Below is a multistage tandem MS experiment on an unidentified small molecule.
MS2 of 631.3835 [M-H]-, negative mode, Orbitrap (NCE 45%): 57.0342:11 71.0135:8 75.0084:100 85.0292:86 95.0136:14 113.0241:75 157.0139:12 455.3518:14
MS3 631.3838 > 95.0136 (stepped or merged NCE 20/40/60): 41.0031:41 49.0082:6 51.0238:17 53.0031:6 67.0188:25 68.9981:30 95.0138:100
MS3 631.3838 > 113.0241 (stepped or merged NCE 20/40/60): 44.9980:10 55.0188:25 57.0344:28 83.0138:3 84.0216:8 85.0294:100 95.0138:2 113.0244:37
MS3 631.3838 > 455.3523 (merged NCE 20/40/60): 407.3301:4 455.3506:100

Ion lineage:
C36H55O9- -(C31H52O7)-> C5H3O2-
C36H55O9- -(C31H50O6)-> C5H5O3-
C36H55O9- -(C6H8O6)-> C30H47O3-
1. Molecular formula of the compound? C36H56O9
2. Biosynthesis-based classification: Terpenoids / Triterpenoids
3. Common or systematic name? Calenduloside E
4. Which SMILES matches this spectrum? C1(O)C(O)C(OC2CCC3(C)C(CCC4(C)C3CC=C3C5CC(C)(C)CCC5(C(=O)O)CCC34C)C2(C)C)OC(C(=O)O)C1O
5. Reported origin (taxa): Hedera taurica, Aralia elata, Hedera helix, Hedera canariensis, among others
